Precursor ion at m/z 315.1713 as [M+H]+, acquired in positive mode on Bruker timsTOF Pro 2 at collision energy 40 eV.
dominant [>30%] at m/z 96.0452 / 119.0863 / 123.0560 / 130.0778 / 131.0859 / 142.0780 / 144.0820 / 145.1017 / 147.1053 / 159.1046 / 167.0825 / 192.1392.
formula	C18H22N2O3
smiles	C1(c2ccc(C)cc2C)CN(C(=O)Cc2cc(C)on2)CCO1
